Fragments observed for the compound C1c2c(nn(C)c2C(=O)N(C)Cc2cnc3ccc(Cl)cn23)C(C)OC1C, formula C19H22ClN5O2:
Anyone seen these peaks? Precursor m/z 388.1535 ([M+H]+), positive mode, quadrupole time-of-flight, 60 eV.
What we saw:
m/z            abundance (%)  Annotation
--------------------------------------------
80.0494        6
94.0650        2
111.9950       13
121.0761       3              C7H9N2+
139.0066       3
149.0715       36             C8H9N2O+
153.0217       4              C7H6ClN2+
162.1031       6              C9H12N3+
165.0219       100            C8H6ClN2+
179.0016       2
CCS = 196.0
